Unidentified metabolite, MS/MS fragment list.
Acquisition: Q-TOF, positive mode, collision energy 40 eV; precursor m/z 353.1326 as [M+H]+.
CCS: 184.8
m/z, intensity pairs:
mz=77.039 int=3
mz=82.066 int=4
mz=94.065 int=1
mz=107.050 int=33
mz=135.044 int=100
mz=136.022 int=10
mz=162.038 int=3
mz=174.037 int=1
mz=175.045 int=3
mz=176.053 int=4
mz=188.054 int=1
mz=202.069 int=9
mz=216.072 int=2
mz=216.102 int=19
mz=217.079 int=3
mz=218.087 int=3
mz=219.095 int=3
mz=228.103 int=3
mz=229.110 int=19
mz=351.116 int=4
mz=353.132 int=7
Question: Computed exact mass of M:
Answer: 352.1245
Question: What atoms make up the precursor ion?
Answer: C20H21N2O2S+
Question: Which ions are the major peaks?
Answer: 216.102 C13H14NO2+, 135.044 C8H7O2+, 107.050 C7H7O+
Question: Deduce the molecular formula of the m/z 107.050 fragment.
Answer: C7H7O+
Question: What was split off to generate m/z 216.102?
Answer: C7H7NS
Question: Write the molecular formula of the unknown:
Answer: C20H20N2O2S
Question: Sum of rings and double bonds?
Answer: 12
Question: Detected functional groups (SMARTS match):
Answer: carboxylic acid, tertiary amine, benzene ring, piperidine, thiazole
Question: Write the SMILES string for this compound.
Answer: O=C(O)c1ccc(CN2CCC(c3nc4ccccc4s3)CC2)cc1
